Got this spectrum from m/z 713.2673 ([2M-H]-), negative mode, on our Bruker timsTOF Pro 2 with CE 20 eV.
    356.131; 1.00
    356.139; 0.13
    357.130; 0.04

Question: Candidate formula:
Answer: C17H21F2NO5
Question: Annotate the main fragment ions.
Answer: 356.131 C17H20F2NO5-
